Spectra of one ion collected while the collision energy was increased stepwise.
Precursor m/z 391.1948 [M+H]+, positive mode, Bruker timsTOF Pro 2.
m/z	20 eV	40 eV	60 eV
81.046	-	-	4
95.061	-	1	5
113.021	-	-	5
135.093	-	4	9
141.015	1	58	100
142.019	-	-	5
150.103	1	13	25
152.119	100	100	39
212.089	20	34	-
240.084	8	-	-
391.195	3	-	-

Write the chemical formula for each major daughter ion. 212.089 C11H12F2NO+; 141.015 C7H3F2O+
Candidate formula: C20H24F2N4O2
Translate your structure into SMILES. CC(C)C(NC(=O)c1c(F)cccc1F)C(=O)N1CCC(c2ccn[nH]2)CC1
